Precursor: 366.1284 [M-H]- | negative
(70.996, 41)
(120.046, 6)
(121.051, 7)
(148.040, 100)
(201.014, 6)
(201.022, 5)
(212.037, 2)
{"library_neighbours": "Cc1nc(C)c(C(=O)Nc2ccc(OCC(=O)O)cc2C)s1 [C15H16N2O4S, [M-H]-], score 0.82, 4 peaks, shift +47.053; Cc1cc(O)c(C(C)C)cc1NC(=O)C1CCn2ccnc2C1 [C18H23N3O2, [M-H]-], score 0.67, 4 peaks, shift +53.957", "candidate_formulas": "C20H21N3O2S (+0.6 ppm), C15H22ClN7S (+3.0 ppm), C12H20ClF2N7O2 (+5.9 ppm), C20H18FN3O3 (+6.7 ppm); 86 CHNOPSFCl formulas within 10 ppm", "formula": "C20H21N3O2S", "fragments": "148.040 C8H6NO2-; 120.046 C7H6NO-", "smiles": "CCCOc1ccc(NC(=O)Cc2csc(-c3cccnc3)n2)c(C)c1", "instrument": "Bruker timsTOF Pro 2", "collision_energy": "40 eV", "ccs": "203.5"}
